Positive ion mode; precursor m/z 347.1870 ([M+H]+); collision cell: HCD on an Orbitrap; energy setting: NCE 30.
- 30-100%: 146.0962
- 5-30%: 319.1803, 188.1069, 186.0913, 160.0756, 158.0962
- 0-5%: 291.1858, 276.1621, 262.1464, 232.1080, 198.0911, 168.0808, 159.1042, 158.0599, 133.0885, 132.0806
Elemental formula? C21H22N4O. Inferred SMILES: CCc1ccc(-n2nnc(C(=O)N3CCCc4ccccc43)c2C)cc1.
